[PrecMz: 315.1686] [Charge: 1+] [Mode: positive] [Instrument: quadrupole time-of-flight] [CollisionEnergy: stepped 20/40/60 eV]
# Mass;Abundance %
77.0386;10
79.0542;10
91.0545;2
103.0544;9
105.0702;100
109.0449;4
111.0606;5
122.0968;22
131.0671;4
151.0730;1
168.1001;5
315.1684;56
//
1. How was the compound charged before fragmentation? [M+H]+
2. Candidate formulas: C16H21F3N2O (+2.3 ppm), C10H23FN4O6 (+3.7 ppm), C12H28Cl2N4O (-8.6 ppm); 32 CHNOPSFCl formulas within 10 ppm
3. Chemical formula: C16H21F3N2O
4. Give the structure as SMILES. O=C(NCCc1ccccc1)NC1CCCC(C(F)(F)F)C1
